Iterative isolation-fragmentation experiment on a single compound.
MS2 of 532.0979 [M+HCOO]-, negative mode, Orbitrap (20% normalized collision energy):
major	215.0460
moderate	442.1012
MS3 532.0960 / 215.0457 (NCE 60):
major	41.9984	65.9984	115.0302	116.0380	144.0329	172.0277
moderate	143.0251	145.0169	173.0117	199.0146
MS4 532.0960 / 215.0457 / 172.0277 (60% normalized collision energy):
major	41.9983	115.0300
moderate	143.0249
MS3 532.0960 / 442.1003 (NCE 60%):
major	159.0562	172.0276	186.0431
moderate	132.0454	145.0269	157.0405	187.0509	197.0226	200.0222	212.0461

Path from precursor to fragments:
C24H17F3N3O8-, minus C2H2O4 gives C22H15F3N3O4-
FORMULA	C23H16F3N3O6
SMILES	Cn1c(=O)oc2cc(-n3cc(C(=O)O)c(=O)n(C4CCc5c4cccc5C(F)(F)F)c3=O)ccc21
NAME	Fulacimstat
